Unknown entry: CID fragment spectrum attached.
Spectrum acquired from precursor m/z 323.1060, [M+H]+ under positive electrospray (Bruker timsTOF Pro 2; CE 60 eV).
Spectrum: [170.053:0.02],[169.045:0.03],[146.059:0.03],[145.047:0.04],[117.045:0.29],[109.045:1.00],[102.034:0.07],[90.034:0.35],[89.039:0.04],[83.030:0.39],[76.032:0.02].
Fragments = 117.045 C7H5N2+; 109.045 C7H6F+; 89.039 C7H5+
Formula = C16H11FN6O
Smiles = Fc1ccc(Cc2noc(-c3cccc(-n4cnnn4)c3)n2)cc1
